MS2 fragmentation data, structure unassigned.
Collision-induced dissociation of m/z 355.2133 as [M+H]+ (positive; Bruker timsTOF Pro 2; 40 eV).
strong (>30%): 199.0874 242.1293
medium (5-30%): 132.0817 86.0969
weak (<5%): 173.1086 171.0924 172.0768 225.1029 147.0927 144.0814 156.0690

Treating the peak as [M+H]+ leaves a neutral of 355.2133 - 1.0073 = 354.2060 Da.
39 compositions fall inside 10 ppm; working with C20H26N4O2 (+1.3 ppm; RDBE 10).
Fragment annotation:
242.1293 C14H16N3O+, loss of C6H11NO
199.0874 C12H11N2O+, loss of C8H16N2O
173.1086 C11H13N2+, loss of C9H14N2O2
86.0969 C5H12N+, loss of C15H15N3O2
Bond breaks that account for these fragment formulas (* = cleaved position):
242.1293 *C(C)NC(=O)c1cnn(-c2ccccc2C)c1C
199.0874 *C(=O)c1cnn(-c2ccccc2C)c1C
173.1086 *c1cnn(-c2ccccc2C)c1C
86.0969 *N1CCCCC1
Here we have 5-methyl-1-(2-methylphenyl)-N-[1-oxo-1-(piperidin-1-yl)propan-2-yl]-1H-pyrazole-4-carboxamide, C20H26N4O2, whose SMILES is Cc1ccccc1-n1ncc(C(=O)NC(C)C(=O)N2CCCCC2)c1C.
Isomeric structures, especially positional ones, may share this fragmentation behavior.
